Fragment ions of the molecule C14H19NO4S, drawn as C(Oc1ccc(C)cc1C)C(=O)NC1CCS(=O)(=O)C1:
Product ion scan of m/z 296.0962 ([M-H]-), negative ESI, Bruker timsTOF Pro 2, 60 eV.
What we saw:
mass=63.9627 rel_int=325; mass=78.9864 rel_int=123; mass=119.0519 rel_int=21; mass=120.0813 rel_int=32; mass=121.0660 rel_int=1000; mass=130.0671 rel_int=31
Collision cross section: 172.4
